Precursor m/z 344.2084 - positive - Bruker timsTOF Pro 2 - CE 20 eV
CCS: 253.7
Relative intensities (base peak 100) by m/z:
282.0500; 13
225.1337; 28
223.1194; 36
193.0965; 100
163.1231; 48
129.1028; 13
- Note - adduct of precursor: [M+H]+
- State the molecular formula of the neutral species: C18H25N5O2
- Connectivity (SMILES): C1c2ccccc2N(C)CCN1C(=O)NC(c1nc(C)no1)C(C)C
